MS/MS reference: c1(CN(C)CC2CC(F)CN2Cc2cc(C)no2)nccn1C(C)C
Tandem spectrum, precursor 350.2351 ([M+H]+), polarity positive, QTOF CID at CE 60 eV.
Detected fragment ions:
81.045; 100 | 96.045; 84 | 114.072; 20 | 197.109; 14 | 183.093; 12 | 68.050; 11 | 123.092; 9 | 94.065; 7 | 128.087; 5 | 102.071; 5 | 126.072; 4 | 106.066; 4 | 80.050; 4 | 108.081; 3 | 82.029; 3 | 118.065; 2
Ion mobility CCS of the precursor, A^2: 179.0
